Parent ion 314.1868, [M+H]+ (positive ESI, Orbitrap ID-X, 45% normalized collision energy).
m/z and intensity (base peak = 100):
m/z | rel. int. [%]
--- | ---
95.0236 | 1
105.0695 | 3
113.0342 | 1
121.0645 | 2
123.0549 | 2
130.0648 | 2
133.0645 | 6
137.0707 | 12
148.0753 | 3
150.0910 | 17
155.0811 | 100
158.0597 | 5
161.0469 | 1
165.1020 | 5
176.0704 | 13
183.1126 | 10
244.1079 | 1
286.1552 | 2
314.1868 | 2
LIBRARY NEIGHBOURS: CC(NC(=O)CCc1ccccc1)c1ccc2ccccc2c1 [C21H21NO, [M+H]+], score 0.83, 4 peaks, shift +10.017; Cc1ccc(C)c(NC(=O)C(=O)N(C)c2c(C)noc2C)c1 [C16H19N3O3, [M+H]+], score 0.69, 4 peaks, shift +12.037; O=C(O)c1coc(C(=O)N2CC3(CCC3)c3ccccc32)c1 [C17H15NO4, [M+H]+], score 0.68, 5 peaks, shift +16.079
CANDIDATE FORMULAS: C11H23N9S (-0.6 ppm), C9H25FN7O2P (+1.2 ppm), C18H23N3O2 (+1.6 ppm), C10H27N5O4S (+3.7 ppm), C16H28NO3P (-3.7 ppm); 14 CHNOPSFCl formulas within 5 ppm
FORMULA: C18H23N3O2
GROUPS: amide; phenol; benzene ring; pyrazole
SMILES: CCn1nc(C(C)C)cc1C(=O)N1CCc2ccc(O)cc2C1
